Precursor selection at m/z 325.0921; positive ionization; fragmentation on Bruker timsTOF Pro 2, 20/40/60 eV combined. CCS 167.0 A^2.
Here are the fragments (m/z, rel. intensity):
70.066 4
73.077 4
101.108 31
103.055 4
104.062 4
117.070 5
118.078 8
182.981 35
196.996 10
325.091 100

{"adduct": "[M+H]+", "formula": "C15H21BrN2O", "diagnostic_ions": "70.066 = pyrrolinium (proline/pyrrolidine immonium)", "rdbe": "6", "smiles": "Brc1ccc(CCC(=O)N(C)C2CCNC2)cc1C"}
